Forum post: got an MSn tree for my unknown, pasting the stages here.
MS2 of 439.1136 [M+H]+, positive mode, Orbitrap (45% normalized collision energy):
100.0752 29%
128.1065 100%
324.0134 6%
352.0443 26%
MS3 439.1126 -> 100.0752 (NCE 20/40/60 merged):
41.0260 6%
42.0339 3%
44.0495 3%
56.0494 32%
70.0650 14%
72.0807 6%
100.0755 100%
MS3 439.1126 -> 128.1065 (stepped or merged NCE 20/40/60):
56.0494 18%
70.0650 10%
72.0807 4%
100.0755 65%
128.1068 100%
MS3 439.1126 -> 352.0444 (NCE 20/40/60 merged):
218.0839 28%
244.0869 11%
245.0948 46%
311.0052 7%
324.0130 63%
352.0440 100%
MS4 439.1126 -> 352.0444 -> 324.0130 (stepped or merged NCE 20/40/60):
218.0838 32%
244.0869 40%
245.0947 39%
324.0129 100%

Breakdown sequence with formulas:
C22H24BrN4O+ -(C17H14BrN3)-> C5H10NO+
C22H24BrN4O+ -(C15H10BrN3)-> C7H14NO+
C22H24BrN4O+ -(C4H9NO)-> C18H15BrN3+ -(C2H4)-> C16H11BrN3+
Molecular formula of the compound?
C22H23BrN4O
Best-matching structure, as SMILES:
Brc1ccc(-c2cn3c4ccccc4nc3n2CCCN2CCOCC2)cc1
